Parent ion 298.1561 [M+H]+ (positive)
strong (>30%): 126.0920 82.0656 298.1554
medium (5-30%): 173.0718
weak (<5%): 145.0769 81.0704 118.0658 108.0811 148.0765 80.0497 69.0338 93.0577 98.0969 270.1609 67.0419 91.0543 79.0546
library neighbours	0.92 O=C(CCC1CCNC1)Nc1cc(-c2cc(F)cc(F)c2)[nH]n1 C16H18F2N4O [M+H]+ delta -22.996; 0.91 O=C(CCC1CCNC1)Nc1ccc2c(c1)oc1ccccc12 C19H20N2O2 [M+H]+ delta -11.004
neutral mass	297.1477
formula	C17H19N3O2
smiles	Cc1ccc2oc(-c3noc(CC4CNCC4C)n3)cc2c1
instrument	Bruker timsTOF Pro 2
collision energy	stepped 20/40/60 eV
